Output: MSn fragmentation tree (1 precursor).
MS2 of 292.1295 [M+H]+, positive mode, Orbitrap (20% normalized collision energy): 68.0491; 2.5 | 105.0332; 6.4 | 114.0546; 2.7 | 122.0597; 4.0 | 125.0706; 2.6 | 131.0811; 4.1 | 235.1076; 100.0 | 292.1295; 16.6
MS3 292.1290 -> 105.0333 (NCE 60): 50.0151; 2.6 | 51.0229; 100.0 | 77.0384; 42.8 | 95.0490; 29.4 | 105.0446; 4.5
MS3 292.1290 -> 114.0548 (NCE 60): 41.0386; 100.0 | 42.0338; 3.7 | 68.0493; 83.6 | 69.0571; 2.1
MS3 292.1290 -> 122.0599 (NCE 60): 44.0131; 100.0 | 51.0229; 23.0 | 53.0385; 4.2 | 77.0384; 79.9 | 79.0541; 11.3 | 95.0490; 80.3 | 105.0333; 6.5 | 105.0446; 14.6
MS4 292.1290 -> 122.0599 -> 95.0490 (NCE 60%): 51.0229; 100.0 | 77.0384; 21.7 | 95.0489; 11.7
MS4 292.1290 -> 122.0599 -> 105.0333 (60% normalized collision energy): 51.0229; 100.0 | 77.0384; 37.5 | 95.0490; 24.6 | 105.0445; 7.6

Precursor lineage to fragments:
C14H18N3O4+ -(C7H13N3O3)-> C7H5O+
C14H18N3O4+ -(C9H10N2O2)-> C5H8NO2+
C14H18N3O4+ -(C7H10N2O3)-> C7H8NO+ -(CHN)-> C6H7O+
C14H18N3O4+ -(C7H10N2O3)-> C7H8NO+ -(H3N)-> C7H5O+
{"formula": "C14H17N3O4", "name": "Danegaptide", "smiles": "NCC(=O)N1CC(NC(=O)c2ccccc2)CC1C(=O)O"}
